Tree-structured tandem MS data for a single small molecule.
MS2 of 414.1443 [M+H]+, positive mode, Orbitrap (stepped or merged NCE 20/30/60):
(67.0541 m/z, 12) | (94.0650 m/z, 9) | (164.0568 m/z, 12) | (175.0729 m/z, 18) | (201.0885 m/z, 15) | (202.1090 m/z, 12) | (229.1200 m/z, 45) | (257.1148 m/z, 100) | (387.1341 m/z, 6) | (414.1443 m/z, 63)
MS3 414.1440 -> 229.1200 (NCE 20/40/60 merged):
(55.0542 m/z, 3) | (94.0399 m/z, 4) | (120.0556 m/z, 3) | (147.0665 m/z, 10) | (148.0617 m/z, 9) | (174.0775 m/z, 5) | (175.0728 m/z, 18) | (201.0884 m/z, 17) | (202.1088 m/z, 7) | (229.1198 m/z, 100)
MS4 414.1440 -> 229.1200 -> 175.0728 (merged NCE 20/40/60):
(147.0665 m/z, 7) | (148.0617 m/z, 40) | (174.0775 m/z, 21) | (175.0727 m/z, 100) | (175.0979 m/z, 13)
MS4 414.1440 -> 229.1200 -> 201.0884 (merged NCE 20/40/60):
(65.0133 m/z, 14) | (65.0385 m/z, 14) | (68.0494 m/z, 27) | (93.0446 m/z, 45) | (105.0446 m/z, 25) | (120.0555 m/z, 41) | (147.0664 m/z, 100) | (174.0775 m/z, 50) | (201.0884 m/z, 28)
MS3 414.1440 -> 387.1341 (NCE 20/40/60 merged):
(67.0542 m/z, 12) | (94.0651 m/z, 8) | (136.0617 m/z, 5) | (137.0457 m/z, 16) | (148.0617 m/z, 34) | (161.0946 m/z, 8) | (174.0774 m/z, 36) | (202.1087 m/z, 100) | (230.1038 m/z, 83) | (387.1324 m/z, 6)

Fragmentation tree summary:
C19H21ClN7O2+ -(C8H8ClNO2)-> C11H13N6+ -(C4H6)-> C7H7N6+
C19H21ClN7O2+ -(C8H8ClNO2)-> C11H13N6+ -(C2H4)-> C9H9N6+
C19H21ClN7O2+ -(CHN)-> C18H20ClN6O2+
Determine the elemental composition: C19H20ClN7O2
What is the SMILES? COc1ccc(Cl)cc1NC(=O)C1CCCN(c2cc(-n3cncn3)ncn2)C1
